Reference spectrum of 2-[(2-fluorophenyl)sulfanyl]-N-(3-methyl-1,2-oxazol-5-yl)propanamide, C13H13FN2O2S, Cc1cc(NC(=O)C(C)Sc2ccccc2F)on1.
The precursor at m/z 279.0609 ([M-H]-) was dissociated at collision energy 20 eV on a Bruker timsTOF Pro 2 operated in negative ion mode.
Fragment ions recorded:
97.041|3,114.002|5,127.002|100,134.007|2,151.051|7,162.002|4,176.018|4,177.025|26,191.062|7,218.029|2,244.032|5,259.055|12,279.062|34
Ion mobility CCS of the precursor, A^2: 163.8
